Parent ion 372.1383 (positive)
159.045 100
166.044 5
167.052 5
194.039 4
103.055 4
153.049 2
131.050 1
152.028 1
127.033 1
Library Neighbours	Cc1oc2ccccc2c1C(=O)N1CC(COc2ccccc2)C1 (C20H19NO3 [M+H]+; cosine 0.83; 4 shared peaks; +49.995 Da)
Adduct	[M+H]+
Neutral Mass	371.1304
Formula	C19H21N3O3S
Smiles	CCOCc1c(C(=O)N2CCN(c3nccs3)CC2)oc2ccccc12
Name	1-[3-(ethoxymethyl)-1-benzofuran-2-carbonyl]-4-(1,3-thiazol-2-yl)piperazine
Instrument	Bruker timsTOF Pro 2
Collision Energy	40 eV
Ccs	186.1
